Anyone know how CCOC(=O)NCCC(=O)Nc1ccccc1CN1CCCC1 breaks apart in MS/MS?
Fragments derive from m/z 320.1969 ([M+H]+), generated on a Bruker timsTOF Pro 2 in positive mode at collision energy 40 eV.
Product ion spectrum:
LARGE: 160.077
MEDIUM: 106.065	118.066	132.045	132.081	142.066
SMALL: 72.081	102.055	148.076
Collision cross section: 173.3
